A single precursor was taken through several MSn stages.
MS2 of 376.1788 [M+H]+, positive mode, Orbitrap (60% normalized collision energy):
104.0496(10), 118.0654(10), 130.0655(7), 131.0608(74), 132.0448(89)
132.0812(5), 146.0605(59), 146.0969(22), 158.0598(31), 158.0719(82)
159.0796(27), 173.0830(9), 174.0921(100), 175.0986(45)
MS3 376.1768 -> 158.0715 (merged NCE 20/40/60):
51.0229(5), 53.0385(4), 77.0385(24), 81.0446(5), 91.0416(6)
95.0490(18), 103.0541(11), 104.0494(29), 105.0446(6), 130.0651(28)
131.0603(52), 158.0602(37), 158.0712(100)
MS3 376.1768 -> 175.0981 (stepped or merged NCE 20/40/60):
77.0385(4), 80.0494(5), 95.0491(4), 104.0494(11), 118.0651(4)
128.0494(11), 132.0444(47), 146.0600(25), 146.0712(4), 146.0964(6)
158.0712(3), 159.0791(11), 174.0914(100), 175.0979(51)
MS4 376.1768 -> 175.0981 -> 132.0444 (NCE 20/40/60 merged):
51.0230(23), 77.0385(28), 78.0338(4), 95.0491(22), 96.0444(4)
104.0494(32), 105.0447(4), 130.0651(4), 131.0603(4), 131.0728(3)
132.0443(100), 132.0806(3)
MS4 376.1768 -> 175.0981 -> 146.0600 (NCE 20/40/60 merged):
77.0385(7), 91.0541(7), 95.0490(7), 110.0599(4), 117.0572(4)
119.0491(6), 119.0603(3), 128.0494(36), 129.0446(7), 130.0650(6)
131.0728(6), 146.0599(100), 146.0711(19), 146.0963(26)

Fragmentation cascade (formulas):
C21H22N5O2+ -(C12H14N2O2)-> C9H8N3+
C21H22N5O2+ -(C12H11NO2)-> C9H11N4+
Which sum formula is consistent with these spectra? C21H21N5O2. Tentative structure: O=C(CCC1Cc2ccccc2NC1=O)NCc1ccc(-n2ccnc2)nc1.
